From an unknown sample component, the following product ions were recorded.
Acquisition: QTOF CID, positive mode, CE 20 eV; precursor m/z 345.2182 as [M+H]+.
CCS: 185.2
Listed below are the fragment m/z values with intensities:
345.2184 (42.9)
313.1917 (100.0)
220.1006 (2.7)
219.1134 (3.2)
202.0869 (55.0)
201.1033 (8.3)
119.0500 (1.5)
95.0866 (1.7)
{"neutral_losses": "CH4O (methanol) to 313.1917", "formula": "C20H28N2O3", "smiles": "COCCC1(CNC(=O)c2cccc(CN3CCCC3=O)c2)CCC1"}
